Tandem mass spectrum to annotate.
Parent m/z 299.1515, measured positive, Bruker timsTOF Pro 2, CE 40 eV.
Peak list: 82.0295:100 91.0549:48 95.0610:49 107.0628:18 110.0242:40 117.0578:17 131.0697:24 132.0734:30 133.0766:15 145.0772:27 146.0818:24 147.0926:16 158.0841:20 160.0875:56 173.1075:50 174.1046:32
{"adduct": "[M+H]+", "formula": "C16H18N4O2", "smiles": "Cc1cc(C(=O)N2C3C=C(c4ccnn4C)CC2CC3)on1"}
